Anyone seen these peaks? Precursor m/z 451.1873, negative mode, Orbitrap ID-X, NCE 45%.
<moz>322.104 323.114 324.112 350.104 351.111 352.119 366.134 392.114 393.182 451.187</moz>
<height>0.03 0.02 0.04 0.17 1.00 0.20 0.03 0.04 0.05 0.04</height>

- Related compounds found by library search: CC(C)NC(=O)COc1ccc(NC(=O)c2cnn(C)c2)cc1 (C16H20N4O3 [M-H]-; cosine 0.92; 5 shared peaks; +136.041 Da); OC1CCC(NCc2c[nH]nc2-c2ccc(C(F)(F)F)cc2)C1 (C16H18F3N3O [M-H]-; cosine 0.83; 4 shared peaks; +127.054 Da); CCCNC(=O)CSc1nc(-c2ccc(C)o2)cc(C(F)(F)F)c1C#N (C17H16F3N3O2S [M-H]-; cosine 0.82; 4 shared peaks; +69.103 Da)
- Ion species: [M-H]-
- Candidate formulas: C12H31Cl2FN10O3 (+0.9 ppm), C21H32F3O5P (+1.4 ppm), C26H24N6O2 (-3.3 ppm); 100 CHNOPSFCl formulas within 5 ppm
- Formula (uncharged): C26H24N6O2
- Give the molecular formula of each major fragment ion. 393.182 C24H21N6-, 392.114 C23H14N5O2-, 350.104 C21H12N5O-
- What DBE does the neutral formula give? 18
- Chemical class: Benzodiazines
- Please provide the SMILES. CC(C)NC(=O)COc1cccc(-c2nc(Nc3ccc4[nH]ncc4c3)c3ccccc3n2)c1
